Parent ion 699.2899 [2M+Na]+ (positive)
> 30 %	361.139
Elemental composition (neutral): C17H18N6O2
Instrument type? Bruker timsTOF Pro 2
CE: 20 eV
Collision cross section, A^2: 259.8
